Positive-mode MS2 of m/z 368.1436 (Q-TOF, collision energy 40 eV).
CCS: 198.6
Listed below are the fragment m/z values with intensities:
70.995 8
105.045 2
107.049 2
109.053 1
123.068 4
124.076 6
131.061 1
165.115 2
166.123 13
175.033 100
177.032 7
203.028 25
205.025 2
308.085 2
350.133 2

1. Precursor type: [M+H]+
2. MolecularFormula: C20H21N3O2S
3. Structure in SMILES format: CCCOc1ccc(NC(=O)Cc2csc(-c3cccnc3)n2)c(C)c1
